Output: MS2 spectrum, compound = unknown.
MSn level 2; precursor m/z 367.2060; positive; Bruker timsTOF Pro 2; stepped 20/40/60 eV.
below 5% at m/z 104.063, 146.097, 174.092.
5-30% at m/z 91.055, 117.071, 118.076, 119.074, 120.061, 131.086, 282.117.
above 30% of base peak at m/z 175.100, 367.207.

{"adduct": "[M+H]+", "neutral_mass": "366.1977", "neutral_losses": "C5H11N (piperidine) to 282.117", "diagnostic_ions": "91.055 = benzyl/tropylium", "formula": "C19H30N2O3S", "smiles": "C1CCCN(Cc2ccc(CNC(=O)C(C)S(=O)(=O)CCC)cc2)C1"}
